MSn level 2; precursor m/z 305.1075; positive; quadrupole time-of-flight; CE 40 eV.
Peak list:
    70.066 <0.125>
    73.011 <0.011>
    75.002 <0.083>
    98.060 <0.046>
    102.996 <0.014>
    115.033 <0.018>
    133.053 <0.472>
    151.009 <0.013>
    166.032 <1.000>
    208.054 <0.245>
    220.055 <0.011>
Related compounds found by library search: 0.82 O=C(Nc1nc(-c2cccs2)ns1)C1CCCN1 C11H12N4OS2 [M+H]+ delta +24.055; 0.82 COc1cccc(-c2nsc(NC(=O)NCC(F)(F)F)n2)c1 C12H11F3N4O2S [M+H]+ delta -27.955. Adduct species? [M+H]+. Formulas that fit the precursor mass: C14H22ClO3P (+2.4 ppm), C14H16N4O2S (+2.7 ppm), C15H17N2O3P (+8.4 ppm); 51 CHNOPSFCl formulas within 10 ppm. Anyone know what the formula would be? C14H16N4O2S. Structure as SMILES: COc1ccc(-c2nsc(NC(=O)CNC3CC3)n2)cc1. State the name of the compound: 2-(cyclopropylamino)-N-[3-(4-methoxyphenyl)-1,2,4-thiadiazol-5-yl]acetamide.
